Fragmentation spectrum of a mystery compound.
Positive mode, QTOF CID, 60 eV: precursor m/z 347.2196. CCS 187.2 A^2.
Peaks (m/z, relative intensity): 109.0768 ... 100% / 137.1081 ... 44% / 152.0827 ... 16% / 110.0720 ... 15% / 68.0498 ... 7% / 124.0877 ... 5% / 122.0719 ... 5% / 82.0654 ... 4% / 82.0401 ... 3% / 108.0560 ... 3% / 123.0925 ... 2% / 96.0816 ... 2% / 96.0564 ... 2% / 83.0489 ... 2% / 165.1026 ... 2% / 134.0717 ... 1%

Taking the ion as [M+H]+, the neutral mass is 347.2196 - 1.0073 = 346.2123 Da.
Formula: C17H26N6O2, +1.7 ppm, RDBE 8 (one of 29 candidates at 10 ppm).
How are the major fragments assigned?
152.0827 C7H10N3O+, loss of C10H17N3O
137.1081 C8H13N2+, loss of C9H14N4O2
110.0720 C5H8N3+, loss of C12H19N3O2
109.0768 C6H9N2+, loss of C11H18N4O2
68.0498 C4H6N+, loss of C13H21N5O2
Observed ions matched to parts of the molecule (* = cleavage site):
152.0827 *CC1OCCC1c1ncn[nH]1
137.1081 *Cc1c(C)nn(CC)c1C
110.0720 *CCC(*)c1ncn[nH]1
Annotation: CCn1nc(C)c(CC(=O)N(C)CC2OCCC2c2ncn[nH]2)c1C, C17H26N6O2
